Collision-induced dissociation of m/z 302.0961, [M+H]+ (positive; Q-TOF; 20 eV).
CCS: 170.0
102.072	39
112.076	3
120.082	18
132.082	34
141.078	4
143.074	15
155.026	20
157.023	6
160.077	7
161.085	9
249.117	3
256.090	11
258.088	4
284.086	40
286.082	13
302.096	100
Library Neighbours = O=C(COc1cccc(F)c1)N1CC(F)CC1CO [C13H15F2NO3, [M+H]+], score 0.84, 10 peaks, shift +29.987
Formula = C14H17ClFNO3
Fragments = 284.086 C14H16ClFNO2+, 132.082 C6H11FNO+, 102.072 C5H9FN+
Neutral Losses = H2O (water) to 284.086
Groups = amide; alcohol; benzene ring; pyrrolidine; aryl chloride
Smiles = c1(C)cc(OCC(=O)N2CC(F)CC2CO)ccc1Cl
